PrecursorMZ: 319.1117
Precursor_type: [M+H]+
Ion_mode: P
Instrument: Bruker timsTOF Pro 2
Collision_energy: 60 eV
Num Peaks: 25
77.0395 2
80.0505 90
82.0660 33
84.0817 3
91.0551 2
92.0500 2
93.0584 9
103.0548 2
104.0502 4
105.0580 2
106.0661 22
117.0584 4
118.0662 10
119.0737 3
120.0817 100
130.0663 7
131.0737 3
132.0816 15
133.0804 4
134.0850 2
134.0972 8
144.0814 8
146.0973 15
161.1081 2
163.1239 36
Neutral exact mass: 318.1038. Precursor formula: C16H19N2O3S+. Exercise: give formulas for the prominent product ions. 163.1239 C10H15N2+, 120.0817 C8H10N+, 80.0505 C5H6N+. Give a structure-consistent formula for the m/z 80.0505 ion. C5H6N+. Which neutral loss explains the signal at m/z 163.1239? C6H4O3S. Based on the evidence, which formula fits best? C16H18N2O3S. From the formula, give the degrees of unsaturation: 9. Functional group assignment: phenol, sulfonamide, benzene ring, pyridine, piperidine. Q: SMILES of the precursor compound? c1cccc(O)c1S(=O)(=O)N1CCC(c2ccncc2)CC1. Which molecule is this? 2-{[4-(pyridin-4-yl)piperidin-1-yl]sulfonyl}phenol.
